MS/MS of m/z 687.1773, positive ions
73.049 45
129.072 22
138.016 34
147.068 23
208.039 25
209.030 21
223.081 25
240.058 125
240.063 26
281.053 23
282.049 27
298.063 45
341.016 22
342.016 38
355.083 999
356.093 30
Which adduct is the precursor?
[2M+Na]+
Top-ranked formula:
C15H16N4O3S
Which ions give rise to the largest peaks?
355.083 C15H16N4NaO3S+, 138.016 C4H5NNaO3+
Identify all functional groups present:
amide, methoxy, carbamate, benzene ring
Elucidated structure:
COC(=O)NCC(=O)Nc1nnc(C2(c3ccccc3)CC2)s1
Instrument:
Bruker timsTOF Pro 2
Energy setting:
60 eV
CCS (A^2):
238.7
